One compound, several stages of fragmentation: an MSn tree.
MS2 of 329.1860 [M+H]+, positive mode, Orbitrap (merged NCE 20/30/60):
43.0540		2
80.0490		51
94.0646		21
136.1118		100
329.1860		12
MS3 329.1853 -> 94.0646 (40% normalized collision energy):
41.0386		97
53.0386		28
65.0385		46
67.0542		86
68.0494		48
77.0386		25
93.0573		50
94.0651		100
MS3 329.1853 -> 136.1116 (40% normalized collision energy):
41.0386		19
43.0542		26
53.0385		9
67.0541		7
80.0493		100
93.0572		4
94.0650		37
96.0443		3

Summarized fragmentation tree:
C19H25N2O3+ -(C13H17NO3)-> C6H8N+
C19H25N2O3+ -(C10H11NO3)-> C9H14N+
Question: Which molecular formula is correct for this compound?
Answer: C19H24N2O3
Question: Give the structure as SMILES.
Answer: CC(C)CC(C(=O)Nc1ccc2c(c1)OCCCO2)n1cccc1
